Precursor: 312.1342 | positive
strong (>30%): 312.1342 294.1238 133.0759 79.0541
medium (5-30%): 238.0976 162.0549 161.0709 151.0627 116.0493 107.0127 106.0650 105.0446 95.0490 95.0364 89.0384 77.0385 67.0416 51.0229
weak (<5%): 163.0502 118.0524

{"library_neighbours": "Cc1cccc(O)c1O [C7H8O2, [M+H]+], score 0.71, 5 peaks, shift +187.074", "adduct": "[M+H]+", "formula": "C17H17N3O3", "rdbe": "11", "smiles": "O=C(Nc1ccc2c(c1)OCCO2)c1ncnc2c1CCCC2", "instrument": "Orbitrap ID-X, MSn scans merged into one pseudo-MS2", "collision_energy": "NCE 20/40/45/60 merged"}
